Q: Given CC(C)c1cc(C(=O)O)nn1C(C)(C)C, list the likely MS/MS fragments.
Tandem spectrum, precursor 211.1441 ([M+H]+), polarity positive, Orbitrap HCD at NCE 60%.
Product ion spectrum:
[155.0816,100%] [57.0697,23%] [137.0711,19%] [140.0581,18%] [94.0524,6%] [41.0385,5%] [55.0540,3%] [122.0475,3%] [79.0540,3%] [53.0384,3%] [67.0414,2%] [53.0020,2%]
